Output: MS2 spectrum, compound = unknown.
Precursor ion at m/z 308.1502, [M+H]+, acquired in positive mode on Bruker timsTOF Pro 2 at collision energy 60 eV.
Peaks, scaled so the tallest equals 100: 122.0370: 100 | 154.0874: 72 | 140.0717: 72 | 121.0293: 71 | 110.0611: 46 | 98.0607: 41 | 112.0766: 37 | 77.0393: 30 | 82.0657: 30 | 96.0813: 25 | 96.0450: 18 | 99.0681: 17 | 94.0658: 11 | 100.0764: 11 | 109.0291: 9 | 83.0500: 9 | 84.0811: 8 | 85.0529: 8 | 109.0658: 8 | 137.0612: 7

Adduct [M+H]+ -> M = 308.1502 - 1.0073 = 307.1429 Da
For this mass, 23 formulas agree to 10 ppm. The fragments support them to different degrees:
C16H21NO5 +3.1 ppm, 100%
C14H18FN5O2 -5.0 ppm, 100%
C15H22N3O2P -6.6 ppm, 100%
Tied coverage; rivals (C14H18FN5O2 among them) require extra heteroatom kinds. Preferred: C16H21NO5, +3.1 ppm, RDBE 7.
Identify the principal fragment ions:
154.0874 C8H12NO2+, loss of C8H10O3
140.0717 C7H10NO2+, loss of C9H12O3
122.0370 C7H6O2+, loss of C9H16NO3
121.0293 C7H5O2+, loss of C9H17NO3
112.0766 C6H10NO+, loss of C10H12O4
110.0611 C6H8NO+, loss of C10H14O4
98.0607 C5H8NO+, loss of C11H14O4
Rough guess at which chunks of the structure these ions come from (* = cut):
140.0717 *N1CCOCC12CCOC2
122.0370 *Oc1ccccc1OC
121.0293 *Oc1ccccc1OC
Best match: COc1ccccc1OCC(=O)N1CCOCC12CCOC2 [C16H21NO5]
